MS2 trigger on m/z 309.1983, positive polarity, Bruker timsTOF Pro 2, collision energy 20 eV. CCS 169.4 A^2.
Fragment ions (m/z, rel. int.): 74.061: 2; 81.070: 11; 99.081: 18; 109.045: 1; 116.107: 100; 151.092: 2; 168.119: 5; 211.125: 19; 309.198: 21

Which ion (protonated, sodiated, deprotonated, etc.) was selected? [M+H]+. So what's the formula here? C17H25FN2O2. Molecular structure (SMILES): C1CC(NC(=O)NCC(C)(C)c2cccc(F)c2)CC(C)O1.
